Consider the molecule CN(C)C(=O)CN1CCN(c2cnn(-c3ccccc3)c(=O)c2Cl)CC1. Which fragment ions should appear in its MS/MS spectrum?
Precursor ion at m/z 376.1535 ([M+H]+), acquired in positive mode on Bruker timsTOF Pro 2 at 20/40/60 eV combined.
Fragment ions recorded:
big peaks: 303.1018	376.1550 | mid-size peaks: 77.0399	198.0572	232.0277	260.0593	267.1250	268.1327	288.0779 | small peaks: 105.0461	145.0409
